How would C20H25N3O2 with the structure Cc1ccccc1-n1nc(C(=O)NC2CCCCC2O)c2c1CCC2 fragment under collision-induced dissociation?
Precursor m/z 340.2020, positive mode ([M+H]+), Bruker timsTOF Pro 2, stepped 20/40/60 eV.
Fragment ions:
225.104:100[C14H13N2O+] 340.203:31[C20H26N3O2+] 322.192:11[C20H24N3O+] 170.097:7 243.115:6 169.078:5[C11H9N2+] 224.119:3[C14H14N3+] 182.086:3[C12H10N2+] 242.130:3[C14H16N3O+] 142.067:3 98.097:3[C6H12N+] 155.066:2 91.055:2[C7H7+] 168.077:2 156.078:2 130.066:2
